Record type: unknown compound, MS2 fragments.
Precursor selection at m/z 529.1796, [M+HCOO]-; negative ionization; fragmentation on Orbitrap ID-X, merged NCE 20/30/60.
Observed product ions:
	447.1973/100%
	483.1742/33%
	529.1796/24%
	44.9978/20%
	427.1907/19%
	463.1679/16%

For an [M+HCOO]- ion, the uncharged species has mass 529.1796 - 44.9982 = 484.1814 Da.
Of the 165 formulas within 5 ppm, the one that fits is C25H31ClF2O5 (-2.9 ppm, RDBE 9).
Product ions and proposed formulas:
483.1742 C25H30ClF2O5-, loss of formic acid from the adduct (CH2O2)
463.1679 C25H29ClFO5-, loss of CH3FO2
447.1973 C25H29F2O5-, loss of CH3ClO2
44.9978 CHO2-, loss of C25H31ClF2O5
Structural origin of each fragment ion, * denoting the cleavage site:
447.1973 *CC(=O)C1(OC(=O)CC)C(C)CC2C3CC(F)C4=CC(=O)C=CC4(C)C3(F)C(O)CC21C
What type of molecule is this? Pregnane steroids
Structure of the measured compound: Halobetasol propionate, C25H31ClF2O5, CCC(=O)OC1(C(=O)CCl)C(C)CC2C3CC(F)C4=CC(=O)C=CC4(C)C3(F)C(O)CC21C.
